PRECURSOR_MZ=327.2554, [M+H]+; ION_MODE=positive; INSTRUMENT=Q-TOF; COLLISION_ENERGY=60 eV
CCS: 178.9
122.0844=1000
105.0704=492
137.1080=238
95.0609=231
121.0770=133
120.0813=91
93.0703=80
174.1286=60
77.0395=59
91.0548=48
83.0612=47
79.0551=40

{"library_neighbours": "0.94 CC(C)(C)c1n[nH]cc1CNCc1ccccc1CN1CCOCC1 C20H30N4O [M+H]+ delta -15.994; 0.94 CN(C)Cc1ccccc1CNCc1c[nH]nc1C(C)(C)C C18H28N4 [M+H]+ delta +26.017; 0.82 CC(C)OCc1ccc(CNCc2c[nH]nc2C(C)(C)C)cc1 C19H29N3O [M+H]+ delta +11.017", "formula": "C20H30N4", "diagnostic_ions": "91.0548 = benzyl/tropylium; 77.0395 = phenyl", "smiles": "CC(C)(C)c1n[nH]cc1CNCc1ccccc1CN1CCCC1"}
